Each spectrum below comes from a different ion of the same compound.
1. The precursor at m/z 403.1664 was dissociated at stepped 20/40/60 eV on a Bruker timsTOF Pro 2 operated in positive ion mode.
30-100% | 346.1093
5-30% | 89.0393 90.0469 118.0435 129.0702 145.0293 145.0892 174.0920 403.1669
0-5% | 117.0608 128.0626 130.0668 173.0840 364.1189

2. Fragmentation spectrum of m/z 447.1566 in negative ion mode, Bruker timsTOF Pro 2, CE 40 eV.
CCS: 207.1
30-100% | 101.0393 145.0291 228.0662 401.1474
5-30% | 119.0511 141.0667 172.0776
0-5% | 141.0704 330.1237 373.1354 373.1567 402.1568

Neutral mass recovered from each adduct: 402.1591 from 403.1664 as [M+H]+; 402.1584 from 447.1566 as [M+HCOO]-.
Q: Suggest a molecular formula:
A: C24H22N2O4
Q: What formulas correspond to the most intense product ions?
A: from the [M+HCOO]- precursor, 401.1474 C24H21N2O4-, 228.0662 C13H10NO3-, 172.0776 C11H10NO-, 145.0291 C9H5O2-, 101.0393 C8H5-
Q: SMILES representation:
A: O=C(NC1CC1)c1ccc(CN(C(=O)c2cc3ccccc3c(=O)o2)C2CC2)cc1
